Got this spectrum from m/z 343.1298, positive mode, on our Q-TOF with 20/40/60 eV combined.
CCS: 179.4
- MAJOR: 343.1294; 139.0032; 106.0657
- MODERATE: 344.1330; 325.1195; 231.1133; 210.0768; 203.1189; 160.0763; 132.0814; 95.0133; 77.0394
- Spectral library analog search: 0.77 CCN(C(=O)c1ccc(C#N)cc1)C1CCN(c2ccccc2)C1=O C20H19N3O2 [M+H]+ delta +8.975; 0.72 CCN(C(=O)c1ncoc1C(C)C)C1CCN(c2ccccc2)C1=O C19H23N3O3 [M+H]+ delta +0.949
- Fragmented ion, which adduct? [M+H]+
- Calculate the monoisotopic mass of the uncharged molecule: 342.1216
- Which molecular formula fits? C18H18N2O5
- Which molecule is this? 5-[ethyl(2-oxo-1-phenylpyrrolidin-3-yl)carbamoyl]furan-2-carboxylic acid
- Structure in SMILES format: CCN(C(=O)c1ccc(C(=O)O)o1)C1CCN(c2ccccc2)C1=O
